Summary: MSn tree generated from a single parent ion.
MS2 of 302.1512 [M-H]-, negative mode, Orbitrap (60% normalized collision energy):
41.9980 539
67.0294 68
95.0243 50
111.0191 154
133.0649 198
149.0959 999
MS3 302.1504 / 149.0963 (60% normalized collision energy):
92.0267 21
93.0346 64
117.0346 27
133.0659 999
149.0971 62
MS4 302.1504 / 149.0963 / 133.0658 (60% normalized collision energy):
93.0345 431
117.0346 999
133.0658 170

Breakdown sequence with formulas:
C16H20N3O3-, minus C6H7N3O2 gives C10H13O-, minus CH4 gives C9H9O-
Question: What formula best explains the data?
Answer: C16H21N3O3
Question: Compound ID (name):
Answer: 2-(4-tert-butylphenoxy)-N-(4-methyl-1,2,5-oxadiazol-3-yl)propanamide
Question: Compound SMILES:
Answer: c1cc(OC(C)C(=O)Nc2nonc2C)ccc1C(C)(C)C
